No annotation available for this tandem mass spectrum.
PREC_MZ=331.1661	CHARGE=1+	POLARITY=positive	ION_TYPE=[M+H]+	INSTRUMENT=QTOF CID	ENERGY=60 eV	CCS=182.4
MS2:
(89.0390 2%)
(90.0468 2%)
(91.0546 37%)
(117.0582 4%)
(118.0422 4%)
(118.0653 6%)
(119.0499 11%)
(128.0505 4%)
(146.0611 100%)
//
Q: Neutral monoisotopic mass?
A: 330.1580
Q: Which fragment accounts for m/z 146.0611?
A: C9H8NO+
Q: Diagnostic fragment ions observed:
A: 91.0546 = benzyl/tropylium
Q: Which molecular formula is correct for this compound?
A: C18H22N2O4
Q: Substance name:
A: 3-{1-[2-(1-oxo-2,3-dihydro-1H-isoindol-2-yl)acetyl]piperidin-4-yl}propanoic acid
Q: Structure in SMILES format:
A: c1cccc2c1C(=O)N(CC(=O)N1CCC(CCC(=O)O)CC1)C2
